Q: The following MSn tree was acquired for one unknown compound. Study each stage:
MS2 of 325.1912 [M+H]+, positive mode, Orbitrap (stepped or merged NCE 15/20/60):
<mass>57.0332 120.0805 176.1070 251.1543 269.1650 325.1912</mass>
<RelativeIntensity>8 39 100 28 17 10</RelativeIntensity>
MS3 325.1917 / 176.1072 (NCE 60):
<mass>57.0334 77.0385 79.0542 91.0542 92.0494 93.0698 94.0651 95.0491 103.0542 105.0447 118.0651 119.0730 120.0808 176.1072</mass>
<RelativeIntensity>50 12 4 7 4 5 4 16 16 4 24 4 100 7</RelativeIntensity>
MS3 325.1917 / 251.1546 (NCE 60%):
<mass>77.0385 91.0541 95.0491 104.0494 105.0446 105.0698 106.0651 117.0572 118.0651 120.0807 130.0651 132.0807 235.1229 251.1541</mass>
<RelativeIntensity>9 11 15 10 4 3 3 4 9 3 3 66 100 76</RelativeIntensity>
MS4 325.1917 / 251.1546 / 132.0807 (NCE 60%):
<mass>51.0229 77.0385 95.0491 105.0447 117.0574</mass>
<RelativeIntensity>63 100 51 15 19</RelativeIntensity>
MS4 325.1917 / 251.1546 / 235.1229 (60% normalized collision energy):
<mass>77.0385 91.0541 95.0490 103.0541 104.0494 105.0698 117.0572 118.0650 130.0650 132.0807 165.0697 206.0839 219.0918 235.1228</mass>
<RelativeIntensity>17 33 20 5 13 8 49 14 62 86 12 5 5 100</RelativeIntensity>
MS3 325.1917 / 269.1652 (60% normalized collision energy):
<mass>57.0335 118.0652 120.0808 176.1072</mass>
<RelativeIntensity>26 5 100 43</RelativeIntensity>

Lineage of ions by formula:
C20H25N2O2+, minus C9H11NO gives C11H14NO+
C20H25N2O2+, minus C3H6O2 gives C17H19N2+, minus C8H9N gives C9H10N+
C20H25N2O2+, minus C3H6O2 gives C17H19N2+, minus CH4 gives C16H15N2+
C20H25N2O2+, minus C3H4O gives C17H21N2O+
What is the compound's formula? C20H24N2O2
In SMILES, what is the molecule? CCC(=O)N(CCN(C(=O)CC)c1ccccc1)c1ccccc1
